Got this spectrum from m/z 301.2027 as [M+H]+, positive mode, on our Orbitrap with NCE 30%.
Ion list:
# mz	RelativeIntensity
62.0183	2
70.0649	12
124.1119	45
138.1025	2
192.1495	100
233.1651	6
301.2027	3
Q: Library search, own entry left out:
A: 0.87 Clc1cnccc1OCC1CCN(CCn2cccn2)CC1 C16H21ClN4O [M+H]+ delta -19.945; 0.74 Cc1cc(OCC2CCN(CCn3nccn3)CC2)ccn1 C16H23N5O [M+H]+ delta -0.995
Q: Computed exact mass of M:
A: 300.1950
Q: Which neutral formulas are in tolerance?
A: C9H26ClFN8 (+0.4 ppm), C17H24N4O (+1.4 ppm), C17H32S2 (+2.9 ppm), C16H29ClN2O (-4.7 ppm); 6 CHNOPSFCl formulas within 5 ppm
Q: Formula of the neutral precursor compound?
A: C17H24N4O
Q: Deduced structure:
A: Cc1cccc(OCC2CCCN(CCn3cccn3)C2)n1
